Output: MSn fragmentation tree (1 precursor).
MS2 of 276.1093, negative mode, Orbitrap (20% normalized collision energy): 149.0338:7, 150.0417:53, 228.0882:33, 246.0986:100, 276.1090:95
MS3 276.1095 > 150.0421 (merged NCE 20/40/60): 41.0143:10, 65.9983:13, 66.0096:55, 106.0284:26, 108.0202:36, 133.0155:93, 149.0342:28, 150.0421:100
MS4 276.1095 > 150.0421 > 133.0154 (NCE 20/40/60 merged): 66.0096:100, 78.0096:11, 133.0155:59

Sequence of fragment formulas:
C12H14N5O3- -(C7H10O2)-> C5H4N5O- -(H3N)-> C5HN4O-
1. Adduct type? [M-H]-
2. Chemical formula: C12H15N5O3
3. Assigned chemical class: Nucleosides, nucleotides, and analogues / Nucleoside and nucleotide analogues
4. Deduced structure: C=C1C(CO)C(O)CC1n1cnc2c(=O)nc(N)[nH]c21
5. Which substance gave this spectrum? Entecavir
